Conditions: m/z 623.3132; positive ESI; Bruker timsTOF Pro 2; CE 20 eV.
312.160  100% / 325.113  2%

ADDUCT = [2M+H]+
FORMULA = C19H21NO3
RDBE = 10
